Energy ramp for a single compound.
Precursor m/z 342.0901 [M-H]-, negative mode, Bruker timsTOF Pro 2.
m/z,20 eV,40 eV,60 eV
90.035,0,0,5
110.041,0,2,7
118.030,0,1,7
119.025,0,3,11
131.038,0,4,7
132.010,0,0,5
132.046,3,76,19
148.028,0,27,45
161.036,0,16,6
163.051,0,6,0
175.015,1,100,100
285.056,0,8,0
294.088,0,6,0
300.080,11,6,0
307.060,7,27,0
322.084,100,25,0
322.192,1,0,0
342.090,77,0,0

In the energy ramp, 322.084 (C17H12N3O4-) starts as the base peak and 175.015 (C8H3N2O3-) ends as it.
{"fragments": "322.084 C17H12N3O4-, 307.060 C16H9N3O4-, 300.080 C15H11FN3O3-, 175.015 C8H3N2O3-, 161.036 C8H5N2O2-, 148.028 C7H4N2O2-, 132.046 C8H6NO-, 119.025 C6H3N2O-", "formula": "C17H14FN3O4", "name": "3-acetamido-4-fluoro-N-(3-methyl-2-oxo-2,3-dihydro-1,3-benzoxazol-6-yl)benzamide", "smiles": "N(C(C)=O)c1cc(C(=O)Nc2ccc3c(c2)oc(=O)n3C)ccc1F"}
